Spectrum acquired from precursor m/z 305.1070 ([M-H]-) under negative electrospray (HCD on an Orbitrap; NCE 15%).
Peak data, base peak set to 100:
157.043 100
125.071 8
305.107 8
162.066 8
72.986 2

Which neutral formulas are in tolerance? C14H18N4O2S (-2.5 ppm), C16H19ClN2O2 (+2.5 ppm), C9H21F2N2O5P (-4.4 ppm); 22 CHNOPSFCl formulas within 5 ppm. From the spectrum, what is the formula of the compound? C14H18N4O2S. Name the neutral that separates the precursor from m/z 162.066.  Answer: C6H9NOS. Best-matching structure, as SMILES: Cc1cc(C)n(NC(=S)NC(=O)CC(C)C)c(=O)c1C#N.
